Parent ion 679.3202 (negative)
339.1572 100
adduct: [2M-H]-
neutral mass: 340.1648
formula: C17H20N6O2
fragments: 339.1572 C17H19N6O2-
instrument: Bruker timsTOF Pro 2
collision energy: 40 eV
ccs: 269.0
